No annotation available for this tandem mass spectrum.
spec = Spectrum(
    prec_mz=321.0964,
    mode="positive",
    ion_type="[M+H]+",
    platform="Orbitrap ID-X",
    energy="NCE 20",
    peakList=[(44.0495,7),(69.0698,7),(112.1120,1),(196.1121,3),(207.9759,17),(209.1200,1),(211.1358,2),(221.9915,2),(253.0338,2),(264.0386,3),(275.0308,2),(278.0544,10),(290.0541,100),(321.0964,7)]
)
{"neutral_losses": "CH5N (methylamine) to 290.0541", "formula": "C16H21BrN2", "smiles": "C=CC(C)(C)c1[nH]c2cc(Br)ccc2c1CCNC", "name": "desformylflustrabromine"}
